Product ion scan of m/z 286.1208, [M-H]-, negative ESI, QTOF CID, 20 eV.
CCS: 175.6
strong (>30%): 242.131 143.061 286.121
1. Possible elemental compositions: C15H17N3O3 (+3.8 ppm), C10H23FNO5P (-6.0 ppm), C11H21F3NO2P (+6.5 ppm), C10H23F2N3S2 (-7.2 ppm); 28 CHNOPSFCl formulas within 10 ppm
2. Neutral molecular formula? C15H17N3O3
3. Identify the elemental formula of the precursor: C15H16N3O3-
4. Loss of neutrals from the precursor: CO2 (carbon dioxide) to 242.131
5. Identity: (2S)-2-{[4-(1H-imidazol-1-yl)phenyl]formamido}-3-methylbutanoic acid
6. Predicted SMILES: CC(C)C(NC(=O)c1ccc(-n2ccnc2)cc1)C(=O)O
